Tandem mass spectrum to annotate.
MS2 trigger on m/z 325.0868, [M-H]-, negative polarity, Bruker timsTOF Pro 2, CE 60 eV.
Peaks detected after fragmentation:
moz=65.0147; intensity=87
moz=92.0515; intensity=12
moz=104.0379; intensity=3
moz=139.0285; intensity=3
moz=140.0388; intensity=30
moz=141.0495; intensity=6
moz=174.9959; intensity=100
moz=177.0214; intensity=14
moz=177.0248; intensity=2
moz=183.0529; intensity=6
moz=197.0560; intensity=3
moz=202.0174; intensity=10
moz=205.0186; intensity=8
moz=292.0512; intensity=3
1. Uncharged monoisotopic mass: 326.0934
2. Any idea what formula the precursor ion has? C17H14ClN4O-
3. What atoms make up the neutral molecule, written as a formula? C17H15ClN4O
4. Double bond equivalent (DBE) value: 12
5. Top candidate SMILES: CN(Cc1ccccn1)C(=O)c1cc(-c2ccc(Cl)cc2)n[nH]1
6. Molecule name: 3-(4-chlorophenyl)-N-methyl-N-[(pyridin-2-yl)methyl]-1H-pyrazole-5-carboxamide
